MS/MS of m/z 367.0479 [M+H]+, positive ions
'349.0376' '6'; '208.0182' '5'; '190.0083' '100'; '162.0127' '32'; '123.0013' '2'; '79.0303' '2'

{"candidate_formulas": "C15H9F3N4O2S (+2.2 ppm), C10H19ClO10S (+5.1 ppm), C9H14ClF3N4O4S (+8.2 ppm); 172 CHNOPSFCl formulas within 10 ppm", "formula": "C15H9F3N4O2S", "precursor_ion": "C15H10F3N4O2S+", "fragments": "349.0376 C15H8F3N4OS+", "groups": "amide; benzene ring; thiazole; pyrimidine; trifluoromethyl", "smiles": "O=C(Nc1cccc(OC(F)(F)F)c1)c1csc(-c2ncccn2)n1", "name": "2-(pyrimidin-2-yl)-N-[3-(trifluoromethoxy)phenyl]-1,3-thiazole-4-carboxamide", "instrument": "Bruker timsTOF Pro 2", "collision_energy": "40 eV", "ccs": "178.8"}
